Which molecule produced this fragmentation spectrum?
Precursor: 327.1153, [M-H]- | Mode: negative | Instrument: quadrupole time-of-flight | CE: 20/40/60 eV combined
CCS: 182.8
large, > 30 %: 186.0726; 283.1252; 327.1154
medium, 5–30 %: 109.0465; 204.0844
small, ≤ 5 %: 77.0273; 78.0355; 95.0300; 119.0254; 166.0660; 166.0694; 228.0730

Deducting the [M-H]- adduct from the precursor gives 327.1153 + 1.0073 = 328.1226 Da.
Taking C18H17FN2O3 from the 59 candidates at 10 ppm (+0.8 ppm error, RDBE 11).
How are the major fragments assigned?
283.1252 C17H16FN2O-, loss of carbon dioxide (CO2)
204.0844 C12H11FNO-, loss of C6H5NO2
186.0726 C12H9FN-, loss of C6H7NO3
109.0465 C7H6F-, loss of C11H10N2O3
95.0300 C6H4F-, loss of C12H12N2O3
Annotated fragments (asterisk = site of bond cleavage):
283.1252 *c1cc(C(=O)N(Cc2ccccc2F)CC2CC2)ccn1
204.0844 *C(=O)N(Cc1ccccc1F)CC1CC1
109.0465 *Cc1ccccc1F
95.0300 *c1ccccc1F
Everything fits O=C(O)c1cc(C(=O)N(Cc2ccccc2F)CC2CC2)ccn1, a C18H17FN2O3 molecule.
